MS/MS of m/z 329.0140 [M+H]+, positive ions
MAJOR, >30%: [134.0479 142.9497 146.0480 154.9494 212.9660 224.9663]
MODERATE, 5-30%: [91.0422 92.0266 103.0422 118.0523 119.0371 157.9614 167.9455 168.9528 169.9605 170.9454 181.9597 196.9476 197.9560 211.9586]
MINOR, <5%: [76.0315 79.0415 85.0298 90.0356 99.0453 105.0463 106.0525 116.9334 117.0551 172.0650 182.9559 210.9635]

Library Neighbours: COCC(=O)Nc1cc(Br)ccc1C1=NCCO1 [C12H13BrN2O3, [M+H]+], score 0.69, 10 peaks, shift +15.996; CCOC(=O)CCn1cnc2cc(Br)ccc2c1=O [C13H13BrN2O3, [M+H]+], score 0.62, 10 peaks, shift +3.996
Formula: C12H13BrN2O4
Fragments: 224.9663 C8H6BrN2O+; 146.0480 C8H6N2O+; 134.0479 C7H6N2O+
Smiles: c1cc(Br)cc2nc(NCCC(O)C(=O)OC)oc12
Instrument: Bruker timsTOF Pro 2
Collision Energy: 60 eV
Ccs: 163.8
